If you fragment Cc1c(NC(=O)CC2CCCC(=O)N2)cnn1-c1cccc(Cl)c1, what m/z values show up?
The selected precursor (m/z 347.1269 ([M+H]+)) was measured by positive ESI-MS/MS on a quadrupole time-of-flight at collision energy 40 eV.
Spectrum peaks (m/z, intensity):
mass/charge: 250.074, 232.065, 208.065, 191.038, 171.093, 164.027, 156.069, 152.028, 123.055, 98.060, 81.045, 70.065
Abundance: 216, 74, 310, 316, 314, 106, 131, 170, 43, 1000, 31, 71
ann: C12H13ClN3O+, C12H11ClN3+, C10H11ClN3+, C10H8ClN2+, -, -, C10H8N2+, -, C6H7N2O+, C5H8NO+, C4H5N2+, C4H8N+
Ion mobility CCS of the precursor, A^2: 189.4
